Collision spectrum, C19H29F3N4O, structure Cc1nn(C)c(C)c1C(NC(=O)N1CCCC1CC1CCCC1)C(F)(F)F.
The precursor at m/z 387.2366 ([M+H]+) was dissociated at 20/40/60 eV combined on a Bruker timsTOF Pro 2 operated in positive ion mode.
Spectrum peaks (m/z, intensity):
- [81.070,4]
- [95.086,4]
- [98.061,6]
- [100.077,3]
- [109.077,11]
- [110.085,13]
- [111.093,46]
- [136.088,3]
- [137.095,2]
- [141.083,11]
- [154.160,8]
- [180.139,7]
- [191.080,89]
- [214.079,4]
- [234.086,100]
- [387.238,95]
Ion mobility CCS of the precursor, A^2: 192.9
